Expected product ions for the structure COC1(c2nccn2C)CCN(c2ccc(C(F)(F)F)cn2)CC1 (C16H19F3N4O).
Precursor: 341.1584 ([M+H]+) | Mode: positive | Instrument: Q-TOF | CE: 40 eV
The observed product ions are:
135.092: 100 C8H11N2+, 175.048: 27 C7H6F3N2+, 227.080: 21 C11H10F3N2+, 147.092: 10 C9H11N2+, 120.069: 8
309.133: 5 C15H16F3N4+, 133.076: 4 C8H9N2+
